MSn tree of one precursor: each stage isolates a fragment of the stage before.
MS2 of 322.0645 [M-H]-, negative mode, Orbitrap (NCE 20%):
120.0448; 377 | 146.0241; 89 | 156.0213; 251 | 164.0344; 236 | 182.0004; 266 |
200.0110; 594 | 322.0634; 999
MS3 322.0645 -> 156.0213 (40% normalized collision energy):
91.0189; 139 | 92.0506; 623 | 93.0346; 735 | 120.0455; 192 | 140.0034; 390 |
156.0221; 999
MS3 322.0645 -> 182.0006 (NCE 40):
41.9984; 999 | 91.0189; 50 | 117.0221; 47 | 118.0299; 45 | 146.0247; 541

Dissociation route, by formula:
C16H14ClFNO3- -(C9H7FO2)-> C7H7ClNO-
C16H14ClFNO3- -(C8H9FO)-> C8H5ClNO2-
{"formula": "C16H15ClFNO3", "name": "4-FLUOROPHENETHYL 4-CHLORO-3-HYDROXYBENZYLCARBAMATE", "smiles": "O=C(NCc1ccc(Cl)c(O)c1)OCCc1ccc(F)cc1"}
